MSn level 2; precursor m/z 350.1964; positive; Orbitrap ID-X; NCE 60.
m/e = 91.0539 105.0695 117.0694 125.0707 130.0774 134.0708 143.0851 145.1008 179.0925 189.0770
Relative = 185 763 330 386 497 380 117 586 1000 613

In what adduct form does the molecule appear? [M+H]+
Monoisotopic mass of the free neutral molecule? 349.1903
What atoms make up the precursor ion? C20H24N5O+
Major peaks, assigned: 189.0770 C9H9N4O+, 145.1008 C11H13+, 130.0774 C10H10+, 117.0694 C9H9+, 105.0695 C8H9+
Label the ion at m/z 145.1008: C11H13+
Loss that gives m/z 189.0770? C11H15N
Peaks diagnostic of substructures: 91.0539 = benzyl/tropylium
Give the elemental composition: C20H23N5O
Hydrogen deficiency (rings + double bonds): 12
Notes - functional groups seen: amide; benzene ring; pyrrolidine; pyrimidine
Enter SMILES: Cc1cc(C)n2nc(CC(=O)N3CCCC3c3ccccc3C)nc2n1
